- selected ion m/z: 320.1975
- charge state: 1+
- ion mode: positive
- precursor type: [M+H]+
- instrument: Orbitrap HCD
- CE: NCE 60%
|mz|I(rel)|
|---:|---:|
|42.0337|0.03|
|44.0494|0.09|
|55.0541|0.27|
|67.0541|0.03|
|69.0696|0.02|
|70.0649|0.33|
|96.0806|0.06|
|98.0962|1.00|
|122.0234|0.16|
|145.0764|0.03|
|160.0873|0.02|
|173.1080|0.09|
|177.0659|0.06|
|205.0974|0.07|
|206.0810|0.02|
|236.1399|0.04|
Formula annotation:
C17H25N3O3
Propose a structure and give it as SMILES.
CN1CCC(NC(=O)c2ccnc(OC3CCOCC3)c2)CC1
